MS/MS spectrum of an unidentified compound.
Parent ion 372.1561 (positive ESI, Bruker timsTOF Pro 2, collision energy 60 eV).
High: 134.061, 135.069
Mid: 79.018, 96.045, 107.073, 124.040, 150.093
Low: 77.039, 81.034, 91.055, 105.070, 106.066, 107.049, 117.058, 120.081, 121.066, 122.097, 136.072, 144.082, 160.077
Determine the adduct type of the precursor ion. [M+H]+. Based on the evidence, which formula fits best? C19H21N3O5. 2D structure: c1cc(C(N)=O)oc1CNC(=O)C1CC(=O)N(c2cc(C)ccc2OC)C1. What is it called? N-[(5-carbamoylfuran-2-yl)methyl]-1-(2-methoxy-5-methylphenyl)-5-oxopyrrolidine-3-carboxamide.
